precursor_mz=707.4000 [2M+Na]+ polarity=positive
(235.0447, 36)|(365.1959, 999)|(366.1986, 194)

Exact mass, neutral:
342.2056
Determine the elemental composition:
C19H26N4O2
Unsaturation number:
9
Which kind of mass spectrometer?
Bruker timsTOF Pro 2
Collision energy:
60 eV
CCS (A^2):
263.9
